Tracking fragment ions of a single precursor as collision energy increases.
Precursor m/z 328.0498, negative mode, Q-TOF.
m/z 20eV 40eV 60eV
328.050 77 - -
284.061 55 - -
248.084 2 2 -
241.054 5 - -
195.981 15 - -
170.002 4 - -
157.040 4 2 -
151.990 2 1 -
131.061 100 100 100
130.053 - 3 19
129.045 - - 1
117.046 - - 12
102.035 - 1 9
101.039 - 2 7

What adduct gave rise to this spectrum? [M-H]-
Fragment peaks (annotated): 284.061 C15H11ClN3O-, 195.981 C8H3ClNO3-, 131.061 C8H7N2-, 130.053 C8H6N2-, 117.046 C7H5N2-
What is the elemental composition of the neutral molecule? C16H12ClN3O3
Molecular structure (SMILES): C(C(=O)Nc1cc(Cl)cc(C(=O)O)c1)c1n[nH]c2ccccc12
